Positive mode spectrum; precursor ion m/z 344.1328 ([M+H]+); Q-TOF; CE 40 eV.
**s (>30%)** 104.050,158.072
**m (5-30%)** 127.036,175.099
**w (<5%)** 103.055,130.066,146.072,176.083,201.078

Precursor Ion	C17H16F2N5O+
Fragments	127.036 C7H5F2+
Formula	C17H15F2N5O
Rdbe	12
Groups	urea; benzene ring; aryl fluoride
Smiles	c1(CNC(=O)NCc2nc(-c3ccccc3)n[nH]2)cc(F)ccc1F
